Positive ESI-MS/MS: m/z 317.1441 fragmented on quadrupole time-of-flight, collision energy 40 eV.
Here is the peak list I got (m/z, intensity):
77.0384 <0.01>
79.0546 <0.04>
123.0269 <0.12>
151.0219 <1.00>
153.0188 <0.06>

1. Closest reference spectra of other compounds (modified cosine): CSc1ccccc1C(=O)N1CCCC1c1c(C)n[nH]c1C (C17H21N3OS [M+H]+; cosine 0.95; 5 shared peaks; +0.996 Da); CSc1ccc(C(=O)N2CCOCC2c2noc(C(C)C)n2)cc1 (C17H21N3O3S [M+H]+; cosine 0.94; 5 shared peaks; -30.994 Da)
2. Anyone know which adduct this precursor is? [M+H]+
3. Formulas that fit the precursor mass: C12H23ClF2N2O3 (+0.9 ppm), C16H20N4OS (+3.3 ppm), C12H25FO6S (+3.9 ppm); 42 CHNOPSFCl formulas within 10 ppm
4. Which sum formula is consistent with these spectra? C16H20N4OS
5. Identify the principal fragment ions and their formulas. 151.0219 C8H7OS+; 123.0269 C7H7S+; 79.0546 C6H7+
6. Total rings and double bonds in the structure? 9
7. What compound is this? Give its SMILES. CSc1ccc(C(=O)N2CCN(c3nccn3C)CC2)cc1
